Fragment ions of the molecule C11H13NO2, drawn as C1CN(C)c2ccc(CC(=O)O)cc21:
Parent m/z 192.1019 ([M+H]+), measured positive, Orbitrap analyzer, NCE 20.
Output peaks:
Product m/z	Abundance
132.0810	3
177.0786	27
192.1019	100
